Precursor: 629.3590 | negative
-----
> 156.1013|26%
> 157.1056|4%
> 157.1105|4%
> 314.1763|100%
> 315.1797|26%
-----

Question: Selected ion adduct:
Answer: [2M-H]-
Question: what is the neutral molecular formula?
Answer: C19H25NO3
Question: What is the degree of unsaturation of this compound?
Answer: 8
Question: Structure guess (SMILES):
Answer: O=C(O)CCC1CCCN(C(=O)C2CCCc3ccccc32)C1
Question: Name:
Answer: 3-[1-(1,2,3,4-tetrahydronaphthalene-1-carbonyl)piperidin-3-yl]propanoic acid
Question: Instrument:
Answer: Bruker timsTOF Pro 2
Question: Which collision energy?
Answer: 40 eV
Question: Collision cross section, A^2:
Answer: 246.8
